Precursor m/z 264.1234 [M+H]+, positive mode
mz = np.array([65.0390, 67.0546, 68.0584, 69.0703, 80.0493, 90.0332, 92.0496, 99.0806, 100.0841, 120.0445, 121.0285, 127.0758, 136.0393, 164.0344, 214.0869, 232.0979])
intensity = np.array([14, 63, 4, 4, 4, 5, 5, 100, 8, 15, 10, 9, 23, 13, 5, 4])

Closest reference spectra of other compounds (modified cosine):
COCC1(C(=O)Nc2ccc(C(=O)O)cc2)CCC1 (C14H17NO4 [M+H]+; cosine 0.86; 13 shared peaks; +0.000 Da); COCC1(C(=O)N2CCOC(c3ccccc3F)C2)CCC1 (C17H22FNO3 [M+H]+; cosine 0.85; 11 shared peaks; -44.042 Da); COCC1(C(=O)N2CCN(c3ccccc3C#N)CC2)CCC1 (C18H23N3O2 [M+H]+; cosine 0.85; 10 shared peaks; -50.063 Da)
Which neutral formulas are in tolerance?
C7H17N7O2S (-1.2 ppm), C14H17NO4 (+1.4 ppm), C11H18FNO5 (-3.0 ppm), C9H17F4NO3 (+6.3 ppm); 14 CHNOPSFCl formulas within 10 ppm
From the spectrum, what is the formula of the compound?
C14H17NO4
m/z 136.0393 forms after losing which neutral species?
C7H12O2
Anyone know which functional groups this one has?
carboxylic acid; amide; methoxy; benzene ring
Any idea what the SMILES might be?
O=C(O)c1cccc(NC(=O)C2(COC)CCC2)c1
Instrument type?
Bruker timsTOF Pro 2
Collision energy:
stepped 20/40/60 eV
CCS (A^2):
163.5
